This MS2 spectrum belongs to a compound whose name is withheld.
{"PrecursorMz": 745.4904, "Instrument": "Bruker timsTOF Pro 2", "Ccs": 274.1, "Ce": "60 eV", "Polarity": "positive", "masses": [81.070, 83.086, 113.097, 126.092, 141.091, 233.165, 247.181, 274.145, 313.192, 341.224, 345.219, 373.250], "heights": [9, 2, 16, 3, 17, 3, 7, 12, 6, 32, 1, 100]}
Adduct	[2M+H]+
Neutral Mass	372.2413
Precursor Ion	C44H65N4O6+
Fragments	373.250 C22H33N2O3+, 341.224 C21H29N2O2+, 274.145 C16H20NO3+, 141.091 C8H13O2+, 113.097 C7H13O+
Formula	C22H32N2O3
Rdbe	8
Groups	amide, methoxy, benzene ring, piperidine
Smiles	COCCC1(C(=O)Nc2ccc(C(=O)N3CCCC(C)C3)cc2C)CCC1
